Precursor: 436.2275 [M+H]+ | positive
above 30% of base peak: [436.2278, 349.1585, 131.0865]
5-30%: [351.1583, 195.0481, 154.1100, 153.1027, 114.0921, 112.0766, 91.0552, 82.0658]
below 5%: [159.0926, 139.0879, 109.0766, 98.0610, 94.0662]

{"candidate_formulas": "C22H33N3O4S (+2.4 ppm), C12H31F2N9O4S (+3.3 ppm), C26H25N7 (+7.1 ppm); 107 CHNOPSFCl formulas within 10 ppm", "formula": "C22H33N3O4S", "fragments": "349.1585 C18H25N2O3S+; 195.0481 C10H11O2S+; 153.1027 C8H13N2O+; 131.0865 C10H11+; 112.0766 C6H10NO+", "groups": "amide; tertiary amine; sulfonamide; benzene ring; piperidine; morpholine", "smiles": "O=C(NCCN1CCOCC1)C1CCN(S(=O)(=O)c2ccc3c(c2)CCCC3)CC1", "instrument": "Bruker timsTOF Pro 2", "collision_energy": "stepped 20/40/60 eV", "ccs": "202.9"}
